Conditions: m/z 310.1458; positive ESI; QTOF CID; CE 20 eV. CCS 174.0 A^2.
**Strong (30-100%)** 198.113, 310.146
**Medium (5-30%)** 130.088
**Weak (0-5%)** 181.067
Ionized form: [M+H]+
Neutral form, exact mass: 309.1376
Formulas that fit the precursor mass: C11H24ClN5OS (-1.6 ppm), C16H20FNO4 (+2.9 ppm), C12H19N7OS (+4.3 ppm), C13H20N5O2P (+9.9 ppm); 29 CHNOPSFCl formulas within 10 ppm
Identify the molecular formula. C16H20FNO4
What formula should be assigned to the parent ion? C16H21FNO4+
Output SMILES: CC1(C(=O)O)CCN(C(=O)CCCOc2cccc(F)c2)C1
